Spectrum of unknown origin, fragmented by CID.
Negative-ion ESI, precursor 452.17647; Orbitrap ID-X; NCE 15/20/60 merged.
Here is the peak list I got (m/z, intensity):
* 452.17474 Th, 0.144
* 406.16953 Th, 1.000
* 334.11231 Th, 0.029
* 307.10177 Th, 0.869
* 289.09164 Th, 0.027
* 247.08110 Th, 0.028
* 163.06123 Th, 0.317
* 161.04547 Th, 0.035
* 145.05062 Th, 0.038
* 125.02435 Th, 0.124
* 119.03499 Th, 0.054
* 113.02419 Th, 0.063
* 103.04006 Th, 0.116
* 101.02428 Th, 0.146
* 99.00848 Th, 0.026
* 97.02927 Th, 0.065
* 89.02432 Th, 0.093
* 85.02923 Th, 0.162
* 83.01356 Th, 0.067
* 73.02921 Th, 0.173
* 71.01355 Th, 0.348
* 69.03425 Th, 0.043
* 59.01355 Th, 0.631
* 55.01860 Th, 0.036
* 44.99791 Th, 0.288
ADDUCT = [M+HCOO]-
NEUTRAL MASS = 407.1791
PRECURSOR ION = C18H30NO12-
FRAGMENTS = 406.16953 C17H28NO10-; 307.10177 C12H19O9-; 163.06123 C6H11O5-; 85.02923 C4H5O2-; 73.02921 C3H5O2-; 71.01355 C3H3O2-; 59.01355 C2H3O2-; 44.99791 CHO2-
NEUTRAL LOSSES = CH2O2 (formic acid from the adduct) to 406.16953
DIAGNOSTIC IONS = 59.01355 = acetate or sugar cross-ring ion
FORMULA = C17H29NO10
RDBE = 4
CLASS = Carbohydrates and carbohydrate conjugates
GROUPS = alcohol; nitrile; glycoside
SMILES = CC(C)C(C#N)OC1OC(COC2OC(C)C(O)C(O)C2O)C(O)C(O)C1O
